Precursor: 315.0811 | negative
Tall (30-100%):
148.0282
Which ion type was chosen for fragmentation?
[M-H]-
Formulas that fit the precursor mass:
C16H16N2O3S (+0.7 ppm), C9H22ClN4O2PS (-1.9 ppm), C10H19Cl2FN4O2 (+4.6 ppm), C12H15F2N4O2P (-5.4 ppm), C14H15F3N2OS (+8.4 ppm); 66 CHNOPSFCl formulas within 10 ppm
What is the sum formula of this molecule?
C16H16N2O3S
Tentative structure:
COc1ccc(CNc2ccc3oc(=O)[nH]c3c2)cc1SC
MS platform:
Bruker timsTOF Pro 2
Energy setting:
40 eV
Collision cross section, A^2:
176.7
